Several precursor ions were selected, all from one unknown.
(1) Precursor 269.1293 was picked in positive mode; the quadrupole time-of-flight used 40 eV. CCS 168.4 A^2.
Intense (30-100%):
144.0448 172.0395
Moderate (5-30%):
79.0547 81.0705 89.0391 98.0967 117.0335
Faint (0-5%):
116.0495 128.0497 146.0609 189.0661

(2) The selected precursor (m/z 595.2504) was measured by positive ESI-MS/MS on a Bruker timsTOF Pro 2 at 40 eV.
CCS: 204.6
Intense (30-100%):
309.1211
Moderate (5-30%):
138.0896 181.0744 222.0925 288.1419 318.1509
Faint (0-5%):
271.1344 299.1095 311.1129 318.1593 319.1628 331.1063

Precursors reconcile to 286.1326 from 269.1293 as [M+H-H2O]+; 286.1306 from 595.2504 as [2M+Na]+.
Question: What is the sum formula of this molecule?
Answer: C16H18N2O3
Question: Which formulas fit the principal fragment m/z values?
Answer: from the [2M+Na]+ precursor, 309.1211 C16H18N2NaO3+; 181.0744 C10H10N2Na+; 138.0896 C6H13NNaO+
Question: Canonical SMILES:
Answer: O=C(NCC1(O)CCCC1)c1c[nH]c(=O)c2ccccc12
